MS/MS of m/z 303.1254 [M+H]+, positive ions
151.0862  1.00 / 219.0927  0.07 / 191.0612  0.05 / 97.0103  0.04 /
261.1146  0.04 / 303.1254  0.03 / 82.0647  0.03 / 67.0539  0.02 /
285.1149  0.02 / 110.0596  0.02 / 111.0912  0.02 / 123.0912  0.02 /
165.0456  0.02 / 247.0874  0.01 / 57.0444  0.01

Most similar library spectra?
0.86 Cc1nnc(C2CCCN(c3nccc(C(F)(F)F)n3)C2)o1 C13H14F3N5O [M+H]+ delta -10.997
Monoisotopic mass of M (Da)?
302.1179
Determine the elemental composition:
C15H15FN4O2
Propose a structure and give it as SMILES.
Cc1nnc(C2CCCN(c3nc4ccc(F)cc4o3)C2)o1
Instrument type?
Orbitrap ID-X
Collision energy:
NCE 45%
